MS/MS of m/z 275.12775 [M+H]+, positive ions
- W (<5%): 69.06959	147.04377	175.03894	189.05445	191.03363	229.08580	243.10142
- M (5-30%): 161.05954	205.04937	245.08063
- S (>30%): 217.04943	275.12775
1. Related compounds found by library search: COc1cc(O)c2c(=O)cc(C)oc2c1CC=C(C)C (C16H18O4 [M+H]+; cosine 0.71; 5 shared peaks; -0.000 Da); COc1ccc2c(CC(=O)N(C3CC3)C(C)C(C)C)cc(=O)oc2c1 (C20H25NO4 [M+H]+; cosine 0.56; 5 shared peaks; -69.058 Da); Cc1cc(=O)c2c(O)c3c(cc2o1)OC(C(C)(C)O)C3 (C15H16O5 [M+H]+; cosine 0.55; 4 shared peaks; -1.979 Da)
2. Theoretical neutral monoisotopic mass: 274.1205
3. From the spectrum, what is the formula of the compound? C16H18O4
4. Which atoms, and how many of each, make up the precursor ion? C16H19O4+
5. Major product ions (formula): 245.08063 C14H13O4+; 217.04943 C12H9O4+; 205.04937 C11H9O4+; 161.05954 C10H9O2+; 69.06959 C5H9+
6. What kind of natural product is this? Shikimates and Phenylpropanoids / Coumarins / Simple coumarins
7. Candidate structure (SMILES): COc1cc2oc(=O)ccc2c(OC)c1CC=C(C)C
8. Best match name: Toddaculin
9. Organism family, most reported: Rutaceae
10. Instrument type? Orbitrap ID-X
11. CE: merged NCE 20/45/60
